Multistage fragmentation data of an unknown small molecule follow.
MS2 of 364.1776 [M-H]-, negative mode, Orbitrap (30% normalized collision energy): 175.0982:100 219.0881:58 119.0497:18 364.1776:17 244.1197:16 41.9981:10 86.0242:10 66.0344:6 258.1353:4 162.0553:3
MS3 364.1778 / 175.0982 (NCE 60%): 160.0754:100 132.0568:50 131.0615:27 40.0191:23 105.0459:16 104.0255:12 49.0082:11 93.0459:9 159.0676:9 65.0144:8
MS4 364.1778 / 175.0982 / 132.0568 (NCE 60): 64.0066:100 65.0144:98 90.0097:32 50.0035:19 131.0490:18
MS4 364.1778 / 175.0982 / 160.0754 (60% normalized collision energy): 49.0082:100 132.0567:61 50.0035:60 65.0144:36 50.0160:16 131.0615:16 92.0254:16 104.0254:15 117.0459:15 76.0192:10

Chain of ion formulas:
C20H22N5O2-, minus C11H11NO2 gives C9H11N4-, minus C2H5N gives C7H6N3-
C20H22N5O2-, minus C11H11NO2 gives C9H11N4-, minus CH3 gives C8H8N4-
Formula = C20H23N5O2
Smiles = Cc1nn(C)c(C)c1-c1cc(C(=O)N2CCOC(c3ccccc3)C2)[nH]n1
